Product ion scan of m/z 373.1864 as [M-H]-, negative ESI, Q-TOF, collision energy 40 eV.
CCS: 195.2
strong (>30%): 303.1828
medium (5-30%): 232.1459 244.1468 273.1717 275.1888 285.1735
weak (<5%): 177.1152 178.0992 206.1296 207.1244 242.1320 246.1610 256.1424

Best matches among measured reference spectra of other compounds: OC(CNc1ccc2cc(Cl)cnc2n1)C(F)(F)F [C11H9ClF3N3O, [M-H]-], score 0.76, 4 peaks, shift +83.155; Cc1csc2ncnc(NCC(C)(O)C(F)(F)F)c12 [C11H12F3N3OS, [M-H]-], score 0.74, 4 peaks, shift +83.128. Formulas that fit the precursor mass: C16H32F2O5S (-0.5 ppm), C20H27FN4S (-1.0 ppm), C17H25F3N4O2 (+1.9 ppm), C22H28ClFN2 (+3.1 ppm), C17H31N2O5P (-9.0 ppm); 67 CHNOPSFCl formulas within 10 ppm. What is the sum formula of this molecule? C17H25F3N4O2. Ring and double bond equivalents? 6. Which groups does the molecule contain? amide, alcohol, tertiary amine, piperidine, pyrazole, trifluoromethyl. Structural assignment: O=C(Nc1c[nH]nc1C1CCCN(CC(O)C(F)(F)F)C1)C1CCCC1.
